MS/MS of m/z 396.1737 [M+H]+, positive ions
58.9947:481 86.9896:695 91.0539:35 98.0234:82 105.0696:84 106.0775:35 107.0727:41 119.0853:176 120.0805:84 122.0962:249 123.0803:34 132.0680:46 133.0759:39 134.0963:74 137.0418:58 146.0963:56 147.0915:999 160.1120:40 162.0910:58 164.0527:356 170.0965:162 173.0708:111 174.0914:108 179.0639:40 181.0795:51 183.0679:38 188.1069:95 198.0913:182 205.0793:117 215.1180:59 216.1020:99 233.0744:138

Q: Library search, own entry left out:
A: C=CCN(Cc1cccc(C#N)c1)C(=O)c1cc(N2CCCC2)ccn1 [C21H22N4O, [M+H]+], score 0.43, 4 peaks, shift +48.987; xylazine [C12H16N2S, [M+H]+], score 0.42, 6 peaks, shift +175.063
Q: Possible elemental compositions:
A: C22H25N3O2S (-0.8 ppm), C11H25ClF3N7O3 (+1.2 ppm), C13H25N5O9 (+3.0 ppm), C10H28F2N7O3PS (-4.0 ppm); 50 CHNOPSFCl formulas within 5 ppm
Q: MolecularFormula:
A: C22H25N3O2S
Q: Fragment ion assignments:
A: 164.0527 C9H10NS+; 147.0915 C9H11N2+; 122.0962 C8H12N+; 86.9896 C3H3OS+; 58.9947 C2H3S+
Q: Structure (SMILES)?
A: c1c(NC2=NC(=O)C(CC(=O)Nc3c(C)cc(C)cc3C)S2)ccc(C)c1C
Q: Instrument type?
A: Orbitrap ID-X
Q: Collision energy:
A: 60% (normalized)
